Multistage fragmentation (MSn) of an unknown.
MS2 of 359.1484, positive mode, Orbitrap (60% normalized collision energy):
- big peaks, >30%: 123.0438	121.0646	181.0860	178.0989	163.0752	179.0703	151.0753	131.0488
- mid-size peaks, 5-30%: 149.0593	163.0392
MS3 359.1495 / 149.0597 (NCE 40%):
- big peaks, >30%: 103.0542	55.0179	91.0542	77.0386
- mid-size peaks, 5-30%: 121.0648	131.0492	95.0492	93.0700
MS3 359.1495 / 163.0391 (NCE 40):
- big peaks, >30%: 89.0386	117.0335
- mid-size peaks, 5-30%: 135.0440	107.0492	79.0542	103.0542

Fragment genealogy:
C20H23O6+, minus C11H14O4 gives C9H9O2+
C20H23O6+, minus C11H16O3 gives C9H7O3+
Question: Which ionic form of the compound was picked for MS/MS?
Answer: [M+H-H2O]+
Question: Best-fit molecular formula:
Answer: C20H24O7
Question: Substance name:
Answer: 3-methoxy-4-[1-(3,4,5-trimethoxyphenyl)propan-2-yloxy]benzoic acid
Question: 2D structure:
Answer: COc1cc(C(=O)O)ccc1OC(C)Cc1cc(OC)c(OC)c(OC)c1
